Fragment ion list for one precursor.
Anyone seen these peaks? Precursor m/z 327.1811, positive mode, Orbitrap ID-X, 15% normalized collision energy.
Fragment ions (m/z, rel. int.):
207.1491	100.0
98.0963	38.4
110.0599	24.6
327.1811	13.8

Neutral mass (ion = [M+H]+): 327.1811 - 1.0073 = 326.1738 Da.
Searched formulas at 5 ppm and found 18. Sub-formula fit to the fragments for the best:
C18H22N4O2 -1.4 ppm, 100%
C11H19FN10O +3.3 ppm, 100%
C15H23FN4O3 -4.9 ppm, 100%
Parsimony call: C18H22N4O2 (-1.4 ppm, RDBE 10) beats C11H19FN10O, which covers the fragments equally but needs more heteroatom kinds.
Candidate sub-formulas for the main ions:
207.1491 C12H19N2O+, loss of C6H4N2O
110.0599 C6H8NO+, loss of C12H15N3O
98.0963 C6H12N+, loss of C12H11N3O2
Substructure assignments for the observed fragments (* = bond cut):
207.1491 *CC1CCN(Cc2c(C)noc2C)CC1
110.0599 *Cc1c(C)noc1C
Solution: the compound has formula C18H22N4O2 and SMILES Cc1noc(C)c1CN1CCC(COc2cc(C#N)ccn2)CC1.
